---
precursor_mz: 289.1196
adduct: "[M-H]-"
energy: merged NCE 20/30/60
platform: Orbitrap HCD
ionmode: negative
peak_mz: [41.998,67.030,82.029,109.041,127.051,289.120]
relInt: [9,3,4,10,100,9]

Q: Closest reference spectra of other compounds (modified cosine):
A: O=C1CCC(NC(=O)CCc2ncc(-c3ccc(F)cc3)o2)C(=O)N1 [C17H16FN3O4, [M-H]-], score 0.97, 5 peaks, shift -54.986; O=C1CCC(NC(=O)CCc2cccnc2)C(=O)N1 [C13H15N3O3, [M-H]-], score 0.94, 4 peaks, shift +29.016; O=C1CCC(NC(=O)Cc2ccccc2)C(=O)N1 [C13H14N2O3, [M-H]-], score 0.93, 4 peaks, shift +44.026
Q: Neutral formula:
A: C15H18N2O4
Q: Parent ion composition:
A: C15H17N2O4-
Q: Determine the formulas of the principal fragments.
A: 127.051 C5H7N2O2-, 109.041 C5H5N2O-, 41.998 CNO-
Q: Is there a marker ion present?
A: 41.998 = cyanate
Q: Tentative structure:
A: COc1cccc(CCC(=O)NC2CCC(=O)NC2=O)c1
